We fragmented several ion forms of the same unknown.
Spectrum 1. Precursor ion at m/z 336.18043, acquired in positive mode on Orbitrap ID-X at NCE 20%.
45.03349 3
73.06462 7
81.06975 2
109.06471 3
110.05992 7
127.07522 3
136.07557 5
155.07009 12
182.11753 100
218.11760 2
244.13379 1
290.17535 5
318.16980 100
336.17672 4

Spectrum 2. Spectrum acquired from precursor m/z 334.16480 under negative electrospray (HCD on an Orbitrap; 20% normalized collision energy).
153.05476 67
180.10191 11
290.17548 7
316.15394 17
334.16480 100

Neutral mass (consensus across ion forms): 335.1732 from 336.18043 as [M+H]+, 335.1721 from 334.16480 as [M-H]-
FORMULA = C18H25NO5
FRAGMENTS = from the [M+H]+ precursor, 318.16980 C18H24NO4+, 182.11753 C10H16NO2+, 155.07009 C8H11O3+, 110.05992 C6H8NO+, 73.06462 C4H9O+
SMILES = CCOCCOc1cccc(NC(=O)C2CCCCC2C(=O)O)c1
